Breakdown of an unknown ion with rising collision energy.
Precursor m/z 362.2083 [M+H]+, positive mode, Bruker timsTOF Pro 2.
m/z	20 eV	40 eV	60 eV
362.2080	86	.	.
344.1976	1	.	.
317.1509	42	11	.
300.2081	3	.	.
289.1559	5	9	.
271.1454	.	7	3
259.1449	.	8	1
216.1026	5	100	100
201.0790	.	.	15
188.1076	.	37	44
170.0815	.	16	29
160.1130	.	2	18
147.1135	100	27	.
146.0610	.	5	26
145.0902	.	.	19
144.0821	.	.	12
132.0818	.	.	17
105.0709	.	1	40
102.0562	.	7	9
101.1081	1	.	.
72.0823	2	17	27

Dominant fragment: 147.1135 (C6H15N2O2+) at low energy, 216.1026 (C13H14NO2+) at high energy.
1. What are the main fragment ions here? 317.1509 C17H21N2O4+; 216.1026 C13H14NO2+; 201.0790 C12H11NO2+; 188.1076 C12H14NO+; 170.0815 C8H12NO3+; 160.1130 C11H14N+; 147.1135 C6H15N2O2+; 146.0610 C9H8NO+
2. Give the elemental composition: C19H27N3O4
3. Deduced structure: Cc1ccc(N2CCC(C(=O)N(CCN(C)C)CC(=O)O)C2=O)cc1C
